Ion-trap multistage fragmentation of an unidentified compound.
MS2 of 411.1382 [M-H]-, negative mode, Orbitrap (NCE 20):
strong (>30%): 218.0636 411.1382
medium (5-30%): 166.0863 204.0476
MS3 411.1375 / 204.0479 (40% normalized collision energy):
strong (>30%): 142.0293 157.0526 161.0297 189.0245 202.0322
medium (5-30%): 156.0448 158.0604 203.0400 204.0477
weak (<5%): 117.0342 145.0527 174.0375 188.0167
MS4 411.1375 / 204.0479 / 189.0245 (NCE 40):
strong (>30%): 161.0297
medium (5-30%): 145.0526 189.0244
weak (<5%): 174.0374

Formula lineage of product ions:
C22H23N2O4S-, minus C11H13NO3 gives C11H10NOS-, minus CH3 gives C10H7NOS-
Question: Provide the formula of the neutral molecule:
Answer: C22H24N2O4S
Question: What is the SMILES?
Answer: C(=O)(CSc1cc(C)c2ccc(OC)cc2n1)c1[nH]c(C)c(C(=O)OCC)c1C
